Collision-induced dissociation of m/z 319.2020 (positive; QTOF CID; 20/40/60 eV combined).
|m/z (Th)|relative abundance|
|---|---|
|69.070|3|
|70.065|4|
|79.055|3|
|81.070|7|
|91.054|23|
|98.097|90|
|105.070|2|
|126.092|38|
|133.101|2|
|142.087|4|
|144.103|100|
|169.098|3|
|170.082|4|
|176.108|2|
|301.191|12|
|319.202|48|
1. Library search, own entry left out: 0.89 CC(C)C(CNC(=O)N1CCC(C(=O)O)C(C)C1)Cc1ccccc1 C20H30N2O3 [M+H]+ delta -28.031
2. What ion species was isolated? [M+H]+
3. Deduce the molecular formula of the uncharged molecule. C18H26N2O3
4. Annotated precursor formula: C18H27N2O3+
5. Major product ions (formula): 301.191 C18H25N2O2+, 144.103 C7H14NO2+, 126.092 C7H12NO+, 98.097 C6H12N+, 91.054 C7H7+
6. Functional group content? carboxylic acid; urea; benzene ring; piperidine
7. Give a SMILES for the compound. CC1CC(C(=O)O)CN(C(=O)NCC(C)(C)c2ccccc2)C1
